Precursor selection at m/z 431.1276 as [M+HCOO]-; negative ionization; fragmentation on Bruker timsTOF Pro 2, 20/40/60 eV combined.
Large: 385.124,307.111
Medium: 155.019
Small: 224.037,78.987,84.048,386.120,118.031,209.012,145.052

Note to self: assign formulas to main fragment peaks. 385.124 C20H21N2O4S-; 155.019 C7H7O2S-. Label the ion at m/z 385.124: C20H21N2O4S-. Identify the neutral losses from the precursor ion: CH2O2 (formic acid from the adduct) to 385.124. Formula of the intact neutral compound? C20H22N2O4S. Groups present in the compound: amide, lactam, sulfone, benzene ring. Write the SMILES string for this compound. c1(C(C)NC(=O)c2cccc(N3CCCC3=O)c2)ccc(S(C)(=O)=O)cc1.
